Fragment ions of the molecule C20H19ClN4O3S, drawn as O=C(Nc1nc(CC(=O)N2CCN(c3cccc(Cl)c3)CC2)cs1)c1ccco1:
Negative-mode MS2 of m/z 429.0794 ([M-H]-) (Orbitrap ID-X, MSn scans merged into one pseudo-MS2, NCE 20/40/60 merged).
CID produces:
**S (> 30 %)** 67.0188 [C4H3O-], 135.0197, 429.0793 [C20H18ClN4O3S-]
**M (5–30 %)** 41.0031 [C2HO-], 49.0082 [C4H-], 68.9804 [C3HS-], 92.0142 [C5H2NO-], 92.9982 [C5HO2-], 137.9891, 233.0022 [C10H5N2O3S-]
**W (≤ 5 %)** 41.9983 [CNO-], 57.9753, 65.0032 [C4HO-], 65.0144, 69.9882, 91.0301 [C5H3N2-], 96.9752, 164.9759 [C6HN2O2S-], 195.0688 [C10H12ClN2-]
